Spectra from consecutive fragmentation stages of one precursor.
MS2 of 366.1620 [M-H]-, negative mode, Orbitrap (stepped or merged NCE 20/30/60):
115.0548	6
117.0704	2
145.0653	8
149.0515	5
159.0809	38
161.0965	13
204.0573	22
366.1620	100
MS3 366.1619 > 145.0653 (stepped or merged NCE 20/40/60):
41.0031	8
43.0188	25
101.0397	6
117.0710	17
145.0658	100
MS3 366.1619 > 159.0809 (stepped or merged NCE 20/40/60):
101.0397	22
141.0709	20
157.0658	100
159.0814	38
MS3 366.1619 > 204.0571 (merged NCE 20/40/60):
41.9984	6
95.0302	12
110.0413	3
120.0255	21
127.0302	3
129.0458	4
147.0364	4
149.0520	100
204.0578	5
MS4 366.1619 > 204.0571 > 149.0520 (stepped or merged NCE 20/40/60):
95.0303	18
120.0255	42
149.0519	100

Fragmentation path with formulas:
C21H21FN3O2- -(C11H12FN3O)-> C10H9O-
C21H21FN3O2- -(C10H10FN3O)-> C11H11O-
Give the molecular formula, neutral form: C21H22FN3O2. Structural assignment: Cn1c(CNC(=O)C2(c3ccccc3)CCOCC2)nc2cc(F)ccc21.
